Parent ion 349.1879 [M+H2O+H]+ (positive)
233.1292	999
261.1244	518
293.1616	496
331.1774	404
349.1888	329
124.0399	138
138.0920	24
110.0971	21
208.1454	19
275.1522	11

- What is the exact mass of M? 330.1692
- Formulas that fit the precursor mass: C10H22N10OS (+0.6 ppm), C17H22N4O3 (+2.6 ppm), C15H19FN8 (-4.9 ppm), C17H22F4N2 (-5.6 ppm), C22H22N2O (-9.6 ppm); 38 CHNOPSFCl formulas within 10 ppm
- Proposed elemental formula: C17H22N4O3
- What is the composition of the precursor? C17H25N4O4+
- Can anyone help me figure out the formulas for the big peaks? 331.1774 C17H23N4O3+; 233.1292 C13H17N2O2+; 124.0399 C6H6NO2+
- RDBE: 9
- Annotation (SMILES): n1c(C)oc(C)c1C(=O)N1CC2CCCC2(c2nnc(CC)o2)C1
- MS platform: Bruker timsTOF Pro 2
- Which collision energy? 20 eV
- CCS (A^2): 180.1
